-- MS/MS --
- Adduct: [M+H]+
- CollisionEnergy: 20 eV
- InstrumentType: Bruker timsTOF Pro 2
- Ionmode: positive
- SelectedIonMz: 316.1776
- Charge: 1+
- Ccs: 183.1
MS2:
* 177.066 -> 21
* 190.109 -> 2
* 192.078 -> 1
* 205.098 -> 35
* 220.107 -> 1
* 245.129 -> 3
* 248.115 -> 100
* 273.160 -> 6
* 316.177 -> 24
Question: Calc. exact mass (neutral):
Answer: 315.1695
Question: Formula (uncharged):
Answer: C16H21N5O2
Question: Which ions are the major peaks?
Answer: 248.115 C11H14N5O2+
Question: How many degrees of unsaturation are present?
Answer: 9
Question: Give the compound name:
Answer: 2-(cyclopentyloxy)-N-[3-(1-ethyl-1H-1,2,3,4-tetrazol-5-yl)phenyl]acetamide
Question: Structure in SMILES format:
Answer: CCn1nnnc1-c1cccc(NC(=O)COC2CCCC2)c1
